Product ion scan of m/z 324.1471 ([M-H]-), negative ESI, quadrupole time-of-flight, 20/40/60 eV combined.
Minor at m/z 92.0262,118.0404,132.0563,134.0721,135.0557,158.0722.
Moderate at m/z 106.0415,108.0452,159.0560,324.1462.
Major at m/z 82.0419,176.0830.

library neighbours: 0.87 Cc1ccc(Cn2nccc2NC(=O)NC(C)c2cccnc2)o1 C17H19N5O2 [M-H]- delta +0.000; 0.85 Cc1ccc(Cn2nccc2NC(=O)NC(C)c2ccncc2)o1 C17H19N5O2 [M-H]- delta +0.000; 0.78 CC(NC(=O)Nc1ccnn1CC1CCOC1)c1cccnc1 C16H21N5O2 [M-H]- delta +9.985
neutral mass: 325.1539
candidate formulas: C17H19N5O2 (+1.5 ppm), C9H20F5N5O2 (+2.0 ppm), C13H27NO6S (-4.7 ppm), C14H25F2NO3S (+6.3 ppm); 31 CHNOPSFCl formulas within 10 ppm
formula: C17H19N5O2
precursor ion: C17H18N5O2-
smiles: Cc1ccc(Cn2nccc2NC(=O)NC(C)c2ccccn2)o1
